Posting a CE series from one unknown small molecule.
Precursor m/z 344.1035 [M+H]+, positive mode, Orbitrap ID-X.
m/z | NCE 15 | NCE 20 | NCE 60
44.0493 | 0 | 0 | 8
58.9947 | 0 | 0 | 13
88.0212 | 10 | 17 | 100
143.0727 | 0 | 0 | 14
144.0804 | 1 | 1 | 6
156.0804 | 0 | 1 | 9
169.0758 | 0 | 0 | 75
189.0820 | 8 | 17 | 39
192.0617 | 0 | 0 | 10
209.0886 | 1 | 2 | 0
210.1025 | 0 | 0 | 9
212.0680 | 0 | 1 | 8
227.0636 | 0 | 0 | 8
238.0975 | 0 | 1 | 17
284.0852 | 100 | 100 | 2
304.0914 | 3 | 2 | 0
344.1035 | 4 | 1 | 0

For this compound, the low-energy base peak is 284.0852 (C15H14N3OS+) and the high-energy base peak is 88.0212 (C3H6NS+).
Question: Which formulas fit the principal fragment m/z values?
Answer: 284.0852 C15H14N3OS+, 189.0820 C11H10FN2+, 169.0758 C11H9N2+, 143.0727 C10H9N+, 88.0212 C3H6NS+, 58.9947 C2H3S+
Question: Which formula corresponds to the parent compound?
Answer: C15H16F3N3OS
Question: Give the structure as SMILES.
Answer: O=C(NCCc1c(C(F)(F)F)[nH]c2ccccc12)C1CSCN1
